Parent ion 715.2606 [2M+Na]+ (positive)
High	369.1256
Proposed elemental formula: C18H22N2O3S. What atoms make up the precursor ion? C36H44N4NaO6S2+. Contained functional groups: amide; sulfone; benzene ring; pyridine. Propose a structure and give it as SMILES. n1ccc(C(=O)NC(C)CS(=O)(=O)c2ccc(C)cc2)c(CC)c1. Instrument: Bruker timsTOF Pro 2. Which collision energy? 40 eV. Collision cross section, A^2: 258.3.
